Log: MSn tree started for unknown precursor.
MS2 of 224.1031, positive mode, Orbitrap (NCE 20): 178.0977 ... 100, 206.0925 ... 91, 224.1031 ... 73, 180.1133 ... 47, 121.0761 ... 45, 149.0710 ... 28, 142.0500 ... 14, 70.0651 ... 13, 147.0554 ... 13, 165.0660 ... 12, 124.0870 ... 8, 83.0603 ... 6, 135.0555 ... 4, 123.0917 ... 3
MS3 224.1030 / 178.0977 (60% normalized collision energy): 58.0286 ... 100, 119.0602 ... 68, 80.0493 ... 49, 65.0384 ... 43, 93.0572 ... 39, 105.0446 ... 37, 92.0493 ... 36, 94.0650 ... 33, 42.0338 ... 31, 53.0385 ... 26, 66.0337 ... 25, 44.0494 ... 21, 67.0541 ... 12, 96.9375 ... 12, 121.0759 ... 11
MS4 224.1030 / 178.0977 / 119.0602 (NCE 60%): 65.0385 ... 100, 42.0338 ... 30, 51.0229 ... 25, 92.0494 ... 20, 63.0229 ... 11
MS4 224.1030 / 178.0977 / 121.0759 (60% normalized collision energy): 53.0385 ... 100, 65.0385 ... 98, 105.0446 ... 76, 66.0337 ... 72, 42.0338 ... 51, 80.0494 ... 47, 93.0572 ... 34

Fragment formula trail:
C10H14N3O3+, minus CH2O2 gives C9H12N3O+, minus C2H5NO gives C7H7N2+
C10H14N3O3+, minus CH2O2 gives C9H12N3O+, minus C2H3NO gives C7H9N2+
Q: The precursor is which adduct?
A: [M+H]+
Q: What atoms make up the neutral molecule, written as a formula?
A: C10H13N3O3
Q: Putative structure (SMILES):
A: CN1C(=O)CC(C(=O)O)C1c1cnn(C)c1
Q: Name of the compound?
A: 1-methyl-2-(1-methyl-1H-pyrazol-4-yl)-5-oxopyrrolidine-3-carboxylic acid
